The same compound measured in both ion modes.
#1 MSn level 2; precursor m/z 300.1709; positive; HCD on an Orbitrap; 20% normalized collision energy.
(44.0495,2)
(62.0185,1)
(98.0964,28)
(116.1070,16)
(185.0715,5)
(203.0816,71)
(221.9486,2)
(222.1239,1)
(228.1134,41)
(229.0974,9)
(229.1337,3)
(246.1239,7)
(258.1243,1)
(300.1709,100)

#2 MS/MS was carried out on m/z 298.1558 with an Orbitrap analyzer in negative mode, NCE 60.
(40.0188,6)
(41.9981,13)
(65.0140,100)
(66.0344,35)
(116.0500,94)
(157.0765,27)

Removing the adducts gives 299.1636 from 300.1709 as [M+H]+, 299.1631 from 298.1558 as [M-H]-.
Q: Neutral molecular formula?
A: C17H21N3O2
Q: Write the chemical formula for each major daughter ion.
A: from the [M+H]+ precursor, 229.0974 C13H13N2O2+, 228.1134 C13H14N3O+, 203.0816 C11H11N2O2+, 116.1070 C6H14NO+, 98.0964 C6H12N+
Q: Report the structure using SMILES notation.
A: CCC1CN(C(=O)c2cc(Cc3ccccc3)[nH]n2)CCO1
